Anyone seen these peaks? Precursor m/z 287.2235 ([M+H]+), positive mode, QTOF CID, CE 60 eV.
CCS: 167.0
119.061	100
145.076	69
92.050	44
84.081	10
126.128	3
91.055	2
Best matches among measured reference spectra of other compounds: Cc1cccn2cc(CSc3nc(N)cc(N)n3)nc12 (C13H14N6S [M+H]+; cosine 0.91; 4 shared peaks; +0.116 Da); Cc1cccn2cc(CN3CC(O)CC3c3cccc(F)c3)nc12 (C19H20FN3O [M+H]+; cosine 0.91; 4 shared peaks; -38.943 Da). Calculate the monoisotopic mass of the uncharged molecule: 286.2157. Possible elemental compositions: C17H26N4 (+1.7 ppm), C14H27FN4O (-2.3 ppm), C16H31ClN2 (-4.7 ppm), C16H30O4 (+6.3 ppm); 5 CHNOPSFCl formulas within 10 ppm. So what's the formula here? C17H26N4. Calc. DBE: 7. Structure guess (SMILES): Cc1cccn2cc(CNC3CCN(C(C)C)CC3)nc12.
